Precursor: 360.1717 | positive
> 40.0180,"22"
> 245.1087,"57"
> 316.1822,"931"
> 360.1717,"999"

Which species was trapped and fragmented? [M+H]+. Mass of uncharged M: 359.1645. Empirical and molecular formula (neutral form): C19H22FN3O3. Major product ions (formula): 316.1822 C18H23FN3O+, 245.1087 C14H14FN2O+. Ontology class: Quinolines and derivatives / Quinoline carboxylic acids. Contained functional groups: carboxylic acid, tertiary amine, aniline nitrogen, benzene ring, pyridine, piperazine, aryl fluoride. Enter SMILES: n1(C2CC2)cc(C(=O)O)c(=O)c2cc(F)c(N3CCN(CC)CC3)cc21. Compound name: Enrofloxacin. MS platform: Orbitrap ID-X. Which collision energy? 20% (normalized).
